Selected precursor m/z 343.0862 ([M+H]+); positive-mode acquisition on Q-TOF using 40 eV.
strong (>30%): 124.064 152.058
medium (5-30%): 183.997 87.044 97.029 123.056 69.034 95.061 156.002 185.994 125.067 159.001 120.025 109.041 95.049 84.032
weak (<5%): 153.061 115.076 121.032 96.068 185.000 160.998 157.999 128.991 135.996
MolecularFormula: C15H16ClFN2O4. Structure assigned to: 2-[(2-chloro-4-fluorophenoxy)methyl]-5-(3-ethoxyoxolan-3-yl)-1,3,4-oxadiazole. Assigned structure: CCOC1(c2nnc(COc3ccc(F)cc3Cl)o2)CCOC1.
